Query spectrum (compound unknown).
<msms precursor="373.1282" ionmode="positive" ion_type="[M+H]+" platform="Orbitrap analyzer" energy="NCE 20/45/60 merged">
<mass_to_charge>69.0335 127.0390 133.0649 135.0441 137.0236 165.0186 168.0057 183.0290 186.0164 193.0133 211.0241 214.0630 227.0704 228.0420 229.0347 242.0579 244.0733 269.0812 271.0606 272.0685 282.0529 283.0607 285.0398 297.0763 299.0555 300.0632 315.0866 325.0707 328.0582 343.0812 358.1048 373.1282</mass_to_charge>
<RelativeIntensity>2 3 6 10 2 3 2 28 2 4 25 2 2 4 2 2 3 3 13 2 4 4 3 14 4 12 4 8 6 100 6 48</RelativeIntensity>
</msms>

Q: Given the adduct [M+H]+, what is the neutral mass? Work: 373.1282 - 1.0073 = 372.1209 Da.
61 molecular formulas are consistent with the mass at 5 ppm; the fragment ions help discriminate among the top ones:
C20H20O7 +0.1 ppm, 97%
C18H22F2O4S +0.6 ppm, 97%
C14H21N4O6P +2.8 ppm, 98%
C12H23F2N4O3PS +3.4 ppm, 97%
Fragment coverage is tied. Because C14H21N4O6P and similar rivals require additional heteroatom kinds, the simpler C20H20O7 is chosen (+0.1 ppm; RDBE 11).
Here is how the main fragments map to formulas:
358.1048 C19H18O7+, loss of a methyl radical (CH3)
343.0812 C18H15O7+, loss of C2H6
325.0707 C18H13O6+, loss of C2H8O
315.0866 C17H15O6+, loss of C3H6O
297.0763 C17H13O5+, loss of C3H8O2
228.0420 C13H8O4+, loss of C7H13O3
The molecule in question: Tangeretin (C20H20O7), SMILES COc1ccc(-c2cc(=O)c3c(OC)c(OC)c(OC)c(OC)c3o2)cc1.
Compound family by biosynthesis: Shikimates and Phenylpropanoids; Flavonoids
Known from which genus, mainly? Citrus
